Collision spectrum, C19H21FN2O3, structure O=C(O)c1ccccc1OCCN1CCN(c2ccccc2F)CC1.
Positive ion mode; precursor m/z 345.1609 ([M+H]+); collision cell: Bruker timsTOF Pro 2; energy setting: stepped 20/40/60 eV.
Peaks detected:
**abundant [over 30%]** 345.163 [C19H22FN2O3+]
**less abundant [5 to 30%]** 84.082 [C5H10N+] 122.041 [C7H5FN+] 138.072 [C8H9FN+] 150.072 [C9H9FN+] 178.091 [C10H11FN2+] 207.130 [C12H16FN2+] 327.152 [C19H20FN2O2+]
**low abundance [up to 5%]** 95.030 [C6H4F+] 163.068 [C9H8FN2+] 177.083 [C10H10FN2+] 205.115 [C12H14FN2+]
